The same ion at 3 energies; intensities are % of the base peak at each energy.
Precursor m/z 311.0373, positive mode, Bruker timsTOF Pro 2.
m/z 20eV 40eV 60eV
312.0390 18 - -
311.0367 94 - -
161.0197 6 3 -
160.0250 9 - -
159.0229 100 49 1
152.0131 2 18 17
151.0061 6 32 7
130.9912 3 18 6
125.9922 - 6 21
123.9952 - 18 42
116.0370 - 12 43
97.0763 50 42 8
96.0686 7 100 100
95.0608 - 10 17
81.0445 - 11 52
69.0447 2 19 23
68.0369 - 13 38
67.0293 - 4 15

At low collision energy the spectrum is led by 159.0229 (C5H7N2O2S+); at high energy, 96.0686 (C5H8N2+) takes over.
adduct: [M+H]+
fragments: 159.0229 C5H7N2O2S+, 151.0061 C7H4ClN2+, 130.9912 C3H3N2O2S+, 123.9952 C6H3ClN+, 116.0370 C7H4N2+, 97.0763 C5H9N2+, 96.0686 C5H8N2+, 95.0608 C5H7N2+
formula: C12H11ClN4O2S
smiles: S(=O)(=O)(Nc1cc(Cl)ccc1C#N)c1cnn(CC)c1
